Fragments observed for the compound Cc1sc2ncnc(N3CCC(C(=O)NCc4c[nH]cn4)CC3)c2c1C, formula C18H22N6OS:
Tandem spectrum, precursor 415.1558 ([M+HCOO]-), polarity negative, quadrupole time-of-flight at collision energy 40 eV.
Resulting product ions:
289.1124:100.0
178.0444:33.8
246.1069:31.2
271.1017:9.2
272.0830:4.3
CCS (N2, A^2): 273.2
